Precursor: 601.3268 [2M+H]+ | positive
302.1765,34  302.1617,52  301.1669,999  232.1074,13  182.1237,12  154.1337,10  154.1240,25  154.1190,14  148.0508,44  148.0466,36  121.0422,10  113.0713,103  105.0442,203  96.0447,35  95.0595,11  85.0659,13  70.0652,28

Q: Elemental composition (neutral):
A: C16H20N4O2
Q: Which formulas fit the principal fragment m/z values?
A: 301.1669 C16H21N4O2+; 148.0508 C7H6N3O+; 105.0442 C6H5N2+; 96.0447 C5H6NO+
Q: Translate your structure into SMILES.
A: C(C)(C)(C)C(=O)N1CCCC1c1nc(-c2ccncc2)no1
Q: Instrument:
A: Bruker timsTOF Pro 2
Q: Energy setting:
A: 60 eV
Q: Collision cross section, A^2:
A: 248.5
